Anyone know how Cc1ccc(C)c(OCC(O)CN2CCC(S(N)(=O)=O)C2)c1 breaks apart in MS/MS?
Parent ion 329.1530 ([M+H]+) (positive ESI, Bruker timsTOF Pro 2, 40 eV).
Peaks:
BIG PEAKS (30-100%): m/z 82.066,163.054,207.080
MID-SIZE PEAKS (5-30%): m/z 83.073,84.081,86.060,105.070,108.081,109.089,133.102,135.081,161.096
